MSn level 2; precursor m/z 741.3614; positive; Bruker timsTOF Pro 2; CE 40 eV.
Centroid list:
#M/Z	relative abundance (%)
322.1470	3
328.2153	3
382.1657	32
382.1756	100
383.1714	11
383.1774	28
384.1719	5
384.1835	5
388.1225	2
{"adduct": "[2M+Na]+", "formula": "C19H25N3O4"}
